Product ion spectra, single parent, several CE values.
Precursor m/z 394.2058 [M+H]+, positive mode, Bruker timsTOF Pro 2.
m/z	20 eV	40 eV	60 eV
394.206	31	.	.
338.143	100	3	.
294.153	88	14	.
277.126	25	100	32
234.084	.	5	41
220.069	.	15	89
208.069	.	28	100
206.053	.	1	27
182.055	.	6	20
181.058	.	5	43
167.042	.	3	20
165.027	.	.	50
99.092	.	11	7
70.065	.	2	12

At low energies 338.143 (C15H18F2N5O2+) dominates the spectrum; 208.069 (C10H8F2N3+) does so at high energies.
FRAGMENTS	338.143 C15H18F2N5O2+; 294.153 C14H18F2N5+; 277.126 C14H15F2N4+; 234.084 C12H10F2N3+; 220.069 C11H8F2N3+; 208.069 C10H8F2N3+; 206.053 C10H6F2N3+; 167.042 C8H5F2N2+
FORMULA	C19H25F2N5O2
SMILES	CN1CCN(c2ncnc3cc(F)c(F)cc23)C(CNC(=O)OC(C)(C)C)C1
